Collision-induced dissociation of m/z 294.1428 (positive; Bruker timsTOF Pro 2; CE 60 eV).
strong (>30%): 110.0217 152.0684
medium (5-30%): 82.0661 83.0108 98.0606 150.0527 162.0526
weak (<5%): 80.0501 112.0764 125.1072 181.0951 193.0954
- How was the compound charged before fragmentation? [M+H]+
- MolecularFormula: C12H18F3N3O2
- Translate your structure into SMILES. O=C1CCN(C2CCCN(CC(F)(F)F)C2=O)CCN1
- Library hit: 1-[2-oxo-1-(2,2,2-trifluoroethyl)piperidin-3-yl]-1,4-diazepan-5-one
